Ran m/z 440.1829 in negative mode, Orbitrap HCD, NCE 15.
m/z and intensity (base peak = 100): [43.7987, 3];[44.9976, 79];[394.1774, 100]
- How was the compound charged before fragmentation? [M+HCOO]-
- Formula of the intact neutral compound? C22H25N3O4
- Structure, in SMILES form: O=C(NC1CCN(C(=O)c2ccoc2)CC1)C1CCCN1C(=O)c1ccccc1
